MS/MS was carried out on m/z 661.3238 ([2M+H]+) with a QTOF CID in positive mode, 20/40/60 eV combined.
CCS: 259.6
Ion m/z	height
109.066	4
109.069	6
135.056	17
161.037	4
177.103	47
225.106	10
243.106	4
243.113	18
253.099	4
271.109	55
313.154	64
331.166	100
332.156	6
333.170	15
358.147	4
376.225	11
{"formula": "C18H22N2O4", "precursor_ion": "C36H45N4O8+", "fragments": "331.166 C18H23N2O4+; 313.154 C18H21N2O3+; 271.109 C15H15N2O3+; 243.113 C14H15N2O2+; 177.103 C10H13N2O+", "smiles": "O=C(O)C1(CC(=O)Nc2cc(C#N)ccc2OC(C)C)CCCC1"}
